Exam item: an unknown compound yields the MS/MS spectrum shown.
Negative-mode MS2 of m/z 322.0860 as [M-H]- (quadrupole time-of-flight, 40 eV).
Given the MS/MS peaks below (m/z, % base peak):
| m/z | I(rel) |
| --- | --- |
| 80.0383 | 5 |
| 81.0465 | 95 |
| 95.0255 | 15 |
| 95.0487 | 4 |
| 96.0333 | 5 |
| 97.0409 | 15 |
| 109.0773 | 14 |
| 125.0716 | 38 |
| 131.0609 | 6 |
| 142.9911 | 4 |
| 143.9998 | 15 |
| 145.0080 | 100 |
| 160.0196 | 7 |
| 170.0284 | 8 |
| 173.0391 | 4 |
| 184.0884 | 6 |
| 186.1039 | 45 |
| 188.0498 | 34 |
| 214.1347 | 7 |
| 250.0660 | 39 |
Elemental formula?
C14H17N3O4S
Top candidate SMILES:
CCn1cc(S(=O)(=O)NCc2cccc(C(=O)O)c2)nc1C
